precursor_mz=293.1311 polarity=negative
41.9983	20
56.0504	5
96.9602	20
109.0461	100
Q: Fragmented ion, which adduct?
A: [M-H]-
Q: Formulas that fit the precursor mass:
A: C15H19FN2O3 (+1.4 ppm), C12H20F2N2O4 (-2.5 ppm), C10H23ClN6S (-3.3 ppm), C13H24FO4P (-4.2 ppm); 13 CHNOPSFCl formulas within 5 ppm
Q: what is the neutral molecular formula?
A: C15H19FN2O3
Q: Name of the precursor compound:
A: 2-[4-(4-fluoro-3-methylbenzoyl)-1,4-diazepan-1-yl]acetic acid
Q: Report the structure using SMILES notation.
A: Cc1cc(C(=O)N2CCCN(CC(=O)O)CC2)ccc1F
Q: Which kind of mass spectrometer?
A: Orbitrap ID-X
Q: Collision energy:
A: NCE 60%
